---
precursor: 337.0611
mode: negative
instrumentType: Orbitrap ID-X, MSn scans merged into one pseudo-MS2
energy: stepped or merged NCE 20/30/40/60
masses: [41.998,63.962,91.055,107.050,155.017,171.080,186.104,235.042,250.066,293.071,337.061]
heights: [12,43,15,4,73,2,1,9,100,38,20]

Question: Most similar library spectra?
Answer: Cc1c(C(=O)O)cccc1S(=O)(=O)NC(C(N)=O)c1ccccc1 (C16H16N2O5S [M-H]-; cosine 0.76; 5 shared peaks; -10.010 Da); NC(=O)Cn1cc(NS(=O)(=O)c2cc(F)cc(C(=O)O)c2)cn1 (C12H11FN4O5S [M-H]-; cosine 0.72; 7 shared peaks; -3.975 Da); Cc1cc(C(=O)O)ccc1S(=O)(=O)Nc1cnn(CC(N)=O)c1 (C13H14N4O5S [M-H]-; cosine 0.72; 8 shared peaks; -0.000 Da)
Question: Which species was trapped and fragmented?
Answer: [M-H]-
Question: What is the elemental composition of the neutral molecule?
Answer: C13H14N4O5S
Question: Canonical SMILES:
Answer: Cc1cc(S(=O)(=O)Nc2cnn(CC(N)=O)c2)ccc1C(=O)O
Question: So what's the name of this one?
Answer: 4-{[1-(carbamoylmethyl)-1H-pyrazol-4-yl]sulfamoyl}-2-methylbenzoic acid
